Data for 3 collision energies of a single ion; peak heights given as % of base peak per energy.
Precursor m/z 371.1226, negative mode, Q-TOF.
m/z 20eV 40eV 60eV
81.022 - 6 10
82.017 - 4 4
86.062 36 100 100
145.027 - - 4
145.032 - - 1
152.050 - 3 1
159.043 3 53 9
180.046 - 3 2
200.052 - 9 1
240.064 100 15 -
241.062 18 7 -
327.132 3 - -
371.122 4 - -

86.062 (C4H8NO-) becomes the base peak at high energy, while 240.064 (C12H9F3NO-) holds that role at low energy.
Adduct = [M-H]-
Fragments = 240.064 C12H9F3NO-, 159.043 C8H6F3-, 86.062 C4H8NO-, 81.022 C4H3NO-
Formula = C17H19F3N2O4
Smiles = CC(C)(C(=O)O)C(=O)NC1CC(=O)N(Cc2ccccc2C(F)(F)F)C1
